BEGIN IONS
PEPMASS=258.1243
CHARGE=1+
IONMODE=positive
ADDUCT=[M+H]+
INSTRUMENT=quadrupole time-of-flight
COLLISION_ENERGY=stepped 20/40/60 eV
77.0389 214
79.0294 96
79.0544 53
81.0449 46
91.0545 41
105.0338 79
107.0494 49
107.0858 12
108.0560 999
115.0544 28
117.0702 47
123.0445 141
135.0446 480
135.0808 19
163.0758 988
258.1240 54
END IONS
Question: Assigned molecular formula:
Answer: C14H15N3O2
Question: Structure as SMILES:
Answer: c1cnc(NCc2ccc3c(c2)OCCCO3)nc1
Question: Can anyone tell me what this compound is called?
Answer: N-[(3,4-dihydro-2H-1,5-benzodioxepin-7-yl)methyl]pyrimidin-2-amine
